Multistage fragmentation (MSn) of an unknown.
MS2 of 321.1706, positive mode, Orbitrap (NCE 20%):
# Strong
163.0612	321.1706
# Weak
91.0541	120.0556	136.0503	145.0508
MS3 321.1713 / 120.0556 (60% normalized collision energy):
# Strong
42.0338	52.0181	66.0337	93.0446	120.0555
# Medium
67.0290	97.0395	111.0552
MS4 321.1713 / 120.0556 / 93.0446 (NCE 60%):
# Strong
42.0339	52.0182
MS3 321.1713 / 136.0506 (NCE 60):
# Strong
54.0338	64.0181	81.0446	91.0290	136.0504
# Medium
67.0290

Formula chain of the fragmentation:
C19H21N4O+, minus C13H15NO gives C6H6N3+, minus CHN gives C5H5N2+
{"adduct": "[M+H]+", "formula": "C19H20N4O", "smiles": "O=C(NCC1(Cc2ccccc2)CCC1)c1nccn2ccnc12"}
